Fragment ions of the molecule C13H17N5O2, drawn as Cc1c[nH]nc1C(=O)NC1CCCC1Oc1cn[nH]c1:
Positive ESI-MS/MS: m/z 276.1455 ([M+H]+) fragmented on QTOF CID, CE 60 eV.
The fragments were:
strong (>30%): 109.040 [C5H5N2O+]
medium (5-30%): 81.045 [C4H5N2+] 84.081 [C5H10N+]
Collision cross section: 165.8
